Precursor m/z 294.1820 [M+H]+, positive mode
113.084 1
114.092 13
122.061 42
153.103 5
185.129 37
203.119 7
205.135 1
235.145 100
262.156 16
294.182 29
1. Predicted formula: C15H23N3O3
2. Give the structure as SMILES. CNC(=O)C1(COC)CCCN1Cc1ncc(C2CC2)o1
3. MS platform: Bruker timsTOF Pro 2
4. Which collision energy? 20 eV
